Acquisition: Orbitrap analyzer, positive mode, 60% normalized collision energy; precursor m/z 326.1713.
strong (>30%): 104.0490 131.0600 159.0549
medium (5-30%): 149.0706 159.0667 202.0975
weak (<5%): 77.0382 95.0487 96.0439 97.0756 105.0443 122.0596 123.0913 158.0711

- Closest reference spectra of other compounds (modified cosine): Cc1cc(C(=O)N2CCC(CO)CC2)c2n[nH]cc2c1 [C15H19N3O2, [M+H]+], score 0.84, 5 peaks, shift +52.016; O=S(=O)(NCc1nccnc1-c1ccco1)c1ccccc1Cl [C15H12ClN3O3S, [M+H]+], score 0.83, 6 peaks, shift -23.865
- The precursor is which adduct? [M+H]+
- Chemical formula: C16H19N7O
- Which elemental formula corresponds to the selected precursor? C16H20N7O+
- Fragmentation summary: 159.0667 C8H7N4+; 149.0706 C8H9N2O+; 123.0913 C7H11N2+; 104.0490 C7H6N+
- Interpret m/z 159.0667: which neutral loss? C8H13N3O
- Can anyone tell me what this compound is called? EiM08-40251
- Putative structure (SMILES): N(CCn1nc(C)cc1C)C(=O)c1ccc(C)c(-n2cnnn2)c1
